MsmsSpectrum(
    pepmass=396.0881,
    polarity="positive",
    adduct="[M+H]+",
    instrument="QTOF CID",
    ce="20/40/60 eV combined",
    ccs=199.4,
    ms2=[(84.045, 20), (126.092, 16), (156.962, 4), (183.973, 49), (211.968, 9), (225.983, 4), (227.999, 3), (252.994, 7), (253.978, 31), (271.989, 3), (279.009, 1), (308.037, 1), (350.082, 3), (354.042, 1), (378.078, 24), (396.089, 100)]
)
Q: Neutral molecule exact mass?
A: 395.0803
Q: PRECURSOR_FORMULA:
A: C18H20Cl2N3O3+
Q: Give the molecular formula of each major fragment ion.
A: 378.078 C18H18Cl2N3O2+; 253.978 C11H6Cl2NO2+; 183.973 C8H4Cl2N+
Q: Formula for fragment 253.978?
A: C11H6Cl2NO2+
Q: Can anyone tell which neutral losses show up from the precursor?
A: H2O (water) to 378.078
Q: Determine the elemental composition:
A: C18H19Cl2N3O3
Q: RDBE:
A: 10
Q: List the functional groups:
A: amide; lactam; benzene ring; aryl chloride
Q: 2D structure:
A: C(C)(C)N1CCC(NC(=O)c2nc(-c3ccc(Cl)c(Cl)c3)oc2C)C1=O
Q: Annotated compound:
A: 2-(3,4-dichlorophenyl)-5-methyl-N-[2-oxo-1-(propan-2-yl)pyrrolidin-3-yl]-1,3-oxazole-4-carboxamide
